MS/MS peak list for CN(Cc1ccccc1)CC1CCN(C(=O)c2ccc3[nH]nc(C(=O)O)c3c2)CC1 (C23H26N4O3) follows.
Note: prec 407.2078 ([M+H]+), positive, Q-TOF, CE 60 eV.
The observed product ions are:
90.0340: 9 C6H4N+
91.0545: 100 C7H7+
98.0966: 15 C6H12N+
117.0451: 31 C7H5N2+
143.0242: 6 C8H3N2O+
145.0399: 40 C8H5N2O+
171.0195: 6 C9H3N2O2+
189.0297: 20 C9H5N2O3+
CCS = 190.4
